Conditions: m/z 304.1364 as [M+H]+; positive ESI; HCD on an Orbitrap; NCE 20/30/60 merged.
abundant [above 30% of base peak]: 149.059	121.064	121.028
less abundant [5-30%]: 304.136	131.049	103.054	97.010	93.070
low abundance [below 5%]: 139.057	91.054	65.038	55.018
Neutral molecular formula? C17H21NO2S
Which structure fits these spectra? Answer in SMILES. CCOc1ccccc1C(=O)NCC(C)(C)c1ccsc1
